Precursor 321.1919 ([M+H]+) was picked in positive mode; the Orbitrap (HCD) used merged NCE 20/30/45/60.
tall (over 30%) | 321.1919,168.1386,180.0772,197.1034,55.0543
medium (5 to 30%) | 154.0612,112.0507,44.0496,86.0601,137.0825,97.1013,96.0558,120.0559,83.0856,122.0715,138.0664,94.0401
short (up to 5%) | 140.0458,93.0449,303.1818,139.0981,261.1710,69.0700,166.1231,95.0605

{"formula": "C16H24N4O3", "groups": "ester; amide; methoxy; aniline nitrogen; pyrimidine", "smiles": "COC(=O)c1nccc(NCCNC(=O)CC2CCCCC2)n1"}
